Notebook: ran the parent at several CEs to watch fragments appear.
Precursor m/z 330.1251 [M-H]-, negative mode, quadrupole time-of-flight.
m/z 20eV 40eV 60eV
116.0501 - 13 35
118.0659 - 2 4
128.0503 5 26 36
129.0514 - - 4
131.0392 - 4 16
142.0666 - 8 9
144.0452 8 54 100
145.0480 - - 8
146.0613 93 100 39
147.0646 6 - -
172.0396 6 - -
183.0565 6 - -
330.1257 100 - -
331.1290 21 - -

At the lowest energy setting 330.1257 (C20H16N3O2-) is the base peak; at the highest, 144.0452 (C9H6NO-) is.
fragments	146.0613 C9H8NO-; 144.0452 C9H6NO-; 131.0392 C8H5NO-; 128.0503 C9H6N-; 116.0501 C8H6N-
formula	C20H17N3O2
smiles	N1C(=O)CC(C(=O)NCc2ccnc3ccccc23)c2ccccc21
name	2-oxo-N-[(quinolin-4-yl)methyl]-1,2,3,4-tetrahydroquinoline-4-carboxamide
